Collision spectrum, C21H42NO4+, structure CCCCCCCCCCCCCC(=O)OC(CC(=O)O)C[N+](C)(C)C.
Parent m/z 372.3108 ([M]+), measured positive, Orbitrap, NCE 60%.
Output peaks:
-----
85.028 : 1.000 <C4H5O2+>
60.081 : 0.087 <C3H10N+>
57.033 : 0.048 <C3H5O+>
57.070 : 0.035 <C4H9+>
-----
